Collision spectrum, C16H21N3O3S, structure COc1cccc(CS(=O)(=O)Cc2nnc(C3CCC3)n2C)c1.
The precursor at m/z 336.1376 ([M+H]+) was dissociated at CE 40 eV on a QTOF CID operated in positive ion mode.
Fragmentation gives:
ABUNDANT (above 30% of base peak): m/z 151.111 121.065 [C8H9O+] 122.072 [C6H8N3+] 136.088 [C7H10N3+] 150.103 [C8H12N3+] 123.080 [C8H11O+] 244.145
LESS ABUNDANT (5-30%): m/z 270.161 91.055 [C7H7+] 124.087 [C6H10N3+] 242.130 110.084
Ion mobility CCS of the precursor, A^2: 173.5
